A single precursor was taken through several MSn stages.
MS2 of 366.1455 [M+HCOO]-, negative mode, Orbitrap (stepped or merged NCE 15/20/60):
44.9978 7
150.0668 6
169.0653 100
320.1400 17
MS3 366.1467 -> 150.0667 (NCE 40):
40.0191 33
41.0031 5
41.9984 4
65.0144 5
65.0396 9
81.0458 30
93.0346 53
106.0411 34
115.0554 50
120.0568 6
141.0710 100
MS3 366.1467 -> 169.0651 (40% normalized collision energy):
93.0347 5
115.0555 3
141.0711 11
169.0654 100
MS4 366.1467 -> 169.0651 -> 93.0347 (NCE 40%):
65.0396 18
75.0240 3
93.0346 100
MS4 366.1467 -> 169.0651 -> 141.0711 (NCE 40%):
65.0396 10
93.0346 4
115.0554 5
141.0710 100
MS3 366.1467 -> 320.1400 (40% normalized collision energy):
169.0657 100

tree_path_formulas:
C20H20N3O4- -(C13H12O3)-> C7H8N3O-
C20H20N3O4- -(C8H11N3O3)-> C12H9O- -(C6H4)-> C6H5O-
C20H20N3O4- -(C8H11N3O3)-> C12H9O- -(CO)-> C11H9-
C20H20N3O4- -(CH2O2)-> C19H18N3O2-
formula	C19H19N3O2
smiles	Cc1cc(C(=O)NCCOc2ccccc2-c2ccccc2)n[nH]1
